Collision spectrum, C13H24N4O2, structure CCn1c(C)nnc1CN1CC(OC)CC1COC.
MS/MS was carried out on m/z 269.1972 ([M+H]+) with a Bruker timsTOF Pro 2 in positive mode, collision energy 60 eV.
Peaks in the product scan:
**> 30 %** 94.0659 [C6H8N+], 96.0812 [C6H10N+]
**5–30 %** 86.0604 [C4H8NO+], 158.1184 [C8H16NO2+], 97.0659 [C6H9O+], 71.0495 [C4H7O+], 126.0921 [C7H12NO+], 82.0653 [C5H8N+], 80.0502 [C5H6N+], 93.0580 [C6H7N+], 81.0576 [C5H7N+], 82.0418 [C3H4N3+], 85.0650 [C5H9O+], 98.0610 [C5H8NO+], 77.0393
**≤ 5 %** 128.1080 [C7H14NO+], 100.0763 [C5H10NO+], 79.0546 [C6H7+], 78.0346 [C5H4N+], 111.0685 [C4H7N4+]
Collision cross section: 160.3
